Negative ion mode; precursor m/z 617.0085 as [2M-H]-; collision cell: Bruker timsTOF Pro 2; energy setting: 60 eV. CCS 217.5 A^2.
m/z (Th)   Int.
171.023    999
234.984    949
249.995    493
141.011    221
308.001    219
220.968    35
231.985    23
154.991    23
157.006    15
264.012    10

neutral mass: 309.0074
formula: C10H12ClNO6S
rdbe: 5
name: 2-(5-chloro-2,4-dimethoxybenzenesulfonamido)acetic acid
smiles: COc1cc(OC)c(S(=O)(=O)NCC(=O)O)cc1Cl
